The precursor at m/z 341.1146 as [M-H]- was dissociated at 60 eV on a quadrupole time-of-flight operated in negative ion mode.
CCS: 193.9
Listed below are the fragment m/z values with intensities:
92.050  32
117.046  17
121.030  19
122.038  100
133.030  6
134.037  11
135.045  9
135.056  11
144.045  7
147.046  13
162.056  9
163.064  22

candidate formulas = C9H20F2N8S2 (-0.5 ppm), C18H18N2O5 (+0.9 ppm), C9H20F5N4O2P (-7.4 ppm); 79 CHNOPSFCl formulas within 10 ppm
formula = C18H18N2O5
groups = carboxylic acid, amide, methoxy, benzene ring, pyridine
smiles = COc1cccc2c1OCC(NC(=O)c1ccc(C(=O)O)c(C)n1)C2
